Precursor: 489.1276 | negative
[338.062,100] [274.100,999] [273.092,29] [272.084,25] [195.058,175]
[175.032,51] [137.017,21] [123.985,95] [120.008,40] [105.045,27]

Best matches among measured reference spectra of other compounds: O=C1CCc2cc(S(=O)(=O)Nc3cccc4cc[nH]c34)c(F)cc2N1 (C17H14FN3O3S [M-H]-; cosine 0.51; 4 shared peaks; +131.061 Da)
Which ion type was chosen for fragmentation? [M-H]-
Monoisotopic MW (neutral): 490.1345
Formula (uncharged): C22H26N4O5S2
SMILES: COc1ccc(NS(=O)(=O)c2cc(-c3nc(C)c(C(=O)N4CCCC4)s3)n(C)c2)c(OC)c1
Instrument: Orbitrap ID-X
Collision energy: NCE 60
